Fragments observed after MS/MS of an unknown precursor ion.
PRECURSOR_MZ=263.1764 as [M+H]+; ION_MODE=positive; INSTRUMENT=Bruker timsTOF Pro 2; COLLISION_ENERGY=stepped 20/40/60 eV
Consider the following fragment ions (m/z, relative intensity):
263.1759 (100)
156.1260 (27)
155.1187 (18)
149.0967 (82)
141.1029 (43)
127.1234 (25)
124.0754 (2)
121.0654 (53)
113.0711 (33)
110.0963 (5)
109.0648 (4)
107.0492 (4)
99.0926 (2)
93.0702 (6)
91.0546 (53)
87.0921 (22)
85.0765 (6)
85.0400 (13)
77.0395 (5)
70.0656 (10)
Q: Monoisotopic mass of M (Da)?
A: 262.1681
Q: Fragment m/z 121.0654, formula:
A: C8H9O+
Q: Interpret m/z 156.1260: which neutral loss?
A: C7H7O
Q: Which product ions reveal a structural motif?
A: 70.0656 = pyrrolinium (proline/pyrrolidine immonium)
Q: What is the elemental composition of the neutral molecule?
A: C15H22N2O2
Q: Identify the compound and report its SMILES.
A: CCC(Oc1cccc(C)c1)C(=O)N1CCC(N)C1
